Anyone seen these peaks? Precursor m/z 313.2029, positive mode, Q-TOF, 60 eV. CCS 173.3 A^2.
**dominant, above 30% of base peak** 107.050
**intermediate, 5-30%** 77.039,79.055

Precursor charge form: [M+H]+. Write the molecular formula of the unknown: C18H24N4O. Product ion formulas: 107.050 C7H7O+, 79.055 C6H7+, 77.039 C6H5+. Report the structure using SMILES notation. Cn1c(CN(Cc2cccc(O)c2)CC2CC2)nnc1C1CC1.
